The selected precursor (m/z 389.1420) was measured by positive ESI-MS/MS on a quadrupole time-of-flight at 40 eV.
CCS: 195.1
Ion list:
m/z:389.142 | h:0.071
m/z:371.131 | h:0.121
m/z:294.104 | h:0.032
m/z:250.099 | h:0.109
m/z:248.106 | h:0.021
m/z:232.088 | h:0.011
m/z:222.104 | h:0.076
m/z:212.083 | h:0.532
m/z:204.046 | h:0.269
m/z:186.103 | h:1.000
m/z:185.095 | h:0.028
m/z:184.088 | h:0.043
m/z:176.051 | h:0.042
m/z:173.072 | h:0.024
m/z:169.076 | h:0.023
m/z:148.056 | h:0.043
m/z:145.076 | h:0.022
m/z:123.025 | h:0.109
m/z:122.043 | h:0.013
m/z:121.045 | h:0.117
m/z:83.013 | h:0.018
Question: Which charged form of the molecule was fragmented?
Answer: [M+H]+
Question: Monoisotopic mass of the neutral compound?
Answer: 388.1336
Question: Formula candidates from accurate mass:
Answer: C22H17FN4O2 (+3.0 ppm), C22H26ClO2P (-3.0 ppm), C16H24F4O4S (+4.1 ppm), C18H23ClF2N2O3 (-4.6 ppm), C14H24F4N4S2 (-8.1 ppm); 132 CHNOPSFCl formulas within 10 ppm
Question: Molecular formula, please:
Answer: C22H17FN4O2
Question: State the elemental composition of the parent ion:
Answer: C22H18FN4O2+
Question: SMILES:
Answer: c1(-c2nc(CC(=O)Nc3ccccc3Nc3ccncc3)co2)ccc(F)cc1
Question: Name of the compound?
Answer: 2-[2-(4-fluorophenyl)-1,3-oxazol-4-yl]-N-{2-[(pyridin-4-yl)amino]phenyl}acetamide
